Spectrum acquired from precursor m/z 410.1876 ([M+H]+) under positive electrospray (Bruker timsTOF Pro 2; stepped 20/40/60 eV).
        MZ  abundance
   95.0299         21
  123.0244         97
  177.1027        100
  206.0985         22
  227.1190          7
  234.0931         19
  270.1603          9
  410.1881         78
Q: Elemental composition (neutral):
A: C23H24FN3O3
Q: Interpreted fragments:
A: 206.0985 C12H13FNO+, 177.1027 C10H13N2O+, 123.0244 C7H4FO+
Q: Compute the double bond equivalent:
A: 13
Q: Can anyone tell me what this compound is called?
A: 1-(4-fluorobenzoyl)-N-[4-(2-oxopyrrolidin-1-yl)phenyl]piperidine-4-carboxamide
Q: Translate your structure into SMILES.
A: O=C(Nc1ccc(N2CCCC2=O)cc1)C1CCN(C(=O)c2ccc(F)cc2)CC1
